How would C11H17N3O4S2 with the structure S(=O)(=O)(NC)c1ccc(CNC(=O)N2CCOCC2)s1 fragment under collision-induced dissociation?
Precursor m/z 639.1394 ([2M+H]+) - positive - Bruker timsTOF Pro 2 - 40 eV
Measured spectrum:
88.0759 26 C4H10NO+
114.0552 92 C5H8NO2+
143.0819 100 C6H11N2O2+
